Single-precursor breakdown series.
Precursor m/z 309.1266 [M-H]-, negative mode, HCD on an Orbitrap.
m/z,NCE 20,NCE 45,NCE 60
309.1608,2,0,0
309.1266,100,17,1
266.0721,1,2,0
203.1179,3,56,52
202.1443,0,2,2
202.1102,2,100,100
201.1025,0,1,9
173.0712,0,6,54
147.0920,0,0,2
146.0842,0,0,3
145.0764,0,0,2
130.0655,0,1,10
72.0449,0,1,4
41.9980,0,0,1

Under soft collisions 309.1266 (C15H21N2O3S-) leads; under hard collisions 202.1102 (C12H14N2O-) leads.
1. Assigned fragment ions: 203.1179 C12H15N2O-, 202.1102 C12H14N2O-, 173.0712 C10H9N2O-
2. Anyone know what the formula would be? C15H22N2O3S
3. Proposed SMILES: CCC(=O)N1CCCc2cc(NS(=O)(=O)C(C)C)ccc21
